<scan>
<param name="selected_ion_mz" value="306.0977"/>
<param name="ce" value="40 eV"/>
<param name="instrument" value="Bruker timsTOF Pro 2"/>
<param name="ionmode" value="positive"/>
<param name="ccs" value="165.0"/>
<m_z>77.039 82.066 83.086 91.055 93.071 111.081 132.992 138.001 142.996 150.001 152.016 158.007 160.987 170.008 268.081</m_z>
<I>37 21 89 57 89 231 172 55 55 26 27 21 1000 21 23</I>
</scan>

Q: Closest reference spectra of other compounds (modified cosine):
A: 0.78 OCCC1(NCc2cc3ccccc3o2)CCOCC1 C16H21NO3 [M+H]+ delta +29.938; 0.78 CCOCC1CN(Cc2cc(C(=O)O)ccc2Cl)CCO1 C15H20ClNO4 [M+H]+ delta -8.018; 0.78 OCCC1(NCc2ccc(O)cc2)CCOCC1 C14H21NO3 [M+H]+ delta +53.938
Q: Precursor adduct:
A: [M+H]+
Q: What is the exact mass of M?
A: 305.0897
Q: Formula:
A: C13H17F2NO3S
Q: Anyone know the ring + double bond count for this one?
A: 5
Q: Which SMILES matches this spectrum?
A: c1(C(=O)NCCC2(O)CCCOC2)ccsc1C(F)F
